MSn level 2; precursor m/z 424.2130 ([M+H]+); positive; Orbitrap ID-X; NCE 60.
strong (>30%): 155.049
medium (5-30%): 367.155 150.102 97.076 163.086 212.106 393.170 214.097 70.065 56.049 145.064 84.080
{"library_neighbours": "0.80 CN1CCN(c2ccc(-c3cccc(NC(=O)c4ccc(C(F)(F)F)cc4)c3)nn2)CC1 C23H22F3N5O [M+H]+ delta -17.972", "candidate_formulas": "C26H25N5O (-0.4 ppm), C20H32F3NO3S (+0.5 ppm), C18H29N7O3S (+1.1 ppm); 47 CHNOPSFCl formulas within 5 ppm", "formula": "C26H25N5O", "groups": "amide, tertiary amine, benzene ring, piperazine", "smiles": "CN1CCN(c2ccc(-c3ccc(NC(=O)c4cccc5ccccc45)cc3)nn2)CC1"}
